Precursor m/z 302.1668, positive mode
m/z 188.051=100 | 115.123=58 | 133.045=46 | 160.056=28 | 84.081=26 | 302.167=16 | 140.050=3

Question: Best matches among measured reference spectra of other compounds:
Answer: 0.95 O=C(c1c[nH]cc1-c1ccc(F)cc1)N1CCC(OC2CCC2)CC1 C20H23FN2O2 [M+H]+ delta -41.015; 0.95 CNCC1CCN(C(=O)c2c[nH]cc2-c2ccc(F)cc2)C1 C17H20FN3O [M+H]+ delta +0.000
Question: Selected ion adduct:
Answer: [M+H]+
Question: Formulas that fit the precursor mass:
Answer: C17H20FN3O (+1.6 ppm), C10H17F2N9 (+6.7 ppm), C12H23N5O2S (+7.6 ppm), C10H25FN3O4P (+9.5 ppm); 21 CHNOPSFCl formulas within 10 ppm
Question: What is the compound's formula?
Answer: C17H20FN3O
Question: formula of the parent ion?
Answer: C17H21FN3O+
Question: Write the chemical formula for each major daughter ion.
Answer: 188.051 C11H7FNO+; 160.056 C10H7FN+; 115.123 C6H15N2+
Question: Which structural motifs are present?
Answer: amide, secondary amine, benzene ring, piperidine, aryl fluoride
Question: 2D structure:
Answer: CNC1CCN(C(=O)c2c[nH]cc2-c2ccc(F)cc2)CC1
Question: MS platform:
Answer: Bruker timsTOF Pro 2
Question: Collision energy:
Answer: stepped 20/40/60 eV
Question: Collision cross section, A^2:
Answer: 163.6
